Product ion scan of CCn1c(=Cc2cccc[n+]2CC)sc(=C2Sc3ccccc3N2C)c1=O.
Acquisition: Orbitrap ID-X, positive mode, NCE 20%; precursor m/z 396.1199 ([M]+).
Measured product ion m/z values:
(108.081 8)
(175.123 25)
(190.032 2)
(207.095 5)
(396.120 100)
